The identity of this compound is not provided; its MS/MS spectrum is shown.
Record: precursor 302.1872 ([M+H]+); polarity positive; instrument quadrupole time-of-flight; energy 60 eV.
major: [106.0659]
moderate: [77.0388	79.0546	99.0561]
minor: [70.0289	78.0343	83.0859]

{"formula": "C17H23N3O2", "smiles": "O=C(CC1CCCC1)Nc1ccccc1CN1CCNC1=O"}
